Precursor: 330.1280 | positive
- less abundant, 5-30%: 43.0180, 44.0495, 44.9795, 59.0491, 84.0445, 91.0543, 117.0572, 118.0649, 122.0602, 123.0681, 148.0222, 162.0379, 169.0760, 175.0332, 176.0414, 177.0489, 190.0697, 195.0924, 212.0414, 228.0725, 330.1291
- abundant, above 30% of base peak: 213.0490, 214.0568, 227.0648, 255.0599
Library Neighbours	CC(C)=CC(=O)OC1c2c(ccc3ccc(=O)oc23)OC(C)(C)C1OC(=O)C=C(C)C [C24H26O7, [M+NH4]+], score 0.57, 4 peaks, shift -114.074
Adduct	[M+H]+
Formula	C17H19N3O2S
Smiles	c1ccccc1-c1cn2c(CCC(=O)NCCOC)csc2n1
Instrument	Orbitrap ID-X
Collision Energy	NCE 60%
